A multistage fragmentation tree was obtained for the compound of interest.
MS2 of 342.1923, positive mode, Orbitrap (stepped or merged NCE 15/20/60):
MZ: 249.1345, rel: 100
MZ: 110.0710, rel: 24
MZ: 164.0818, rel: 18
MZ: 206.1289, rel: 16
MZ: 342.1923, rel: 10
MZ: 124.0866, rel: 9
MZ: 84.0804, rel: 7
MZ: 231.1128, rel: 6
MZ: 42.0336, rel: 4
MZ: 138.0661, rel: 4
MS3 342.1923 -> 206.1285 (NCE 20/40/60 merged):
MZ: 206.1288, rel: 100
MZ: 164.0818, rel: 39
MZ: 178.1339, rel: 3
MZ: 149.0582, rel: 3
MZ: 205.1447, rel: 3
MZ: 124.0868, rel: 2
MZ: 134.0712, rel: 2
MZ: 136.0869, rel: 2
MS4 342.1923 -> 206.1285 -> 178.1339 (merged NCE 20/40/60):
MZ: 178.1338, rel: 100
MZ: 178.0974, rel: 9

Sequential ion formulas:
C18H24N5O2+ -(C7H8N2O)-> C11H16N3O+ -(CO)-> C10H16N3+
Question: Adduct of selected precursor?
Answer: [M+H]+
Question: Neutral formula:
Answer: C18H23N5O2
Question: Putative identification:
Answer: N3-methyl-N3-(1-methyl-1H-pyrazol-4-yl)-N1-phenylpiperidine-1,3-dicarboxamide
Question: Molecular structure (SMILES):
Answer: CN(C(=O)C1CCCN(C(=O)Nc2ccccc2)C1)c1cnn(C)c1
